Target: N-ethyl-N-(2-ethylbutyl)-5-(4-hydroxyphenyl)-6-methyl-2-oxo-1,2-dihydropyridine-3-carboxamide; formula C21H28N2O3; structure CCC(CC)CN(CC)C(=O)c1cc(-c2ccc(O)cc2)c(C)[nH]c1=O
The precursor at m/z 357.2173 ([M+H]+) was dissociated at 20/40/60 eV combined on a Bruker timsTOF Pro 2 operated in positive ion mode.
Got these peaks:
127.0552	38
130.1595	87	C8H20N+
131.0497	36
145.0655	189
172.0765	94	C11H10NO+
200.0715	85	C12H10NO2+
228.0666	999	C13H10NO3+
357.2176	228	C21H29N2O3+
CCS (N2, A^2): 191.0
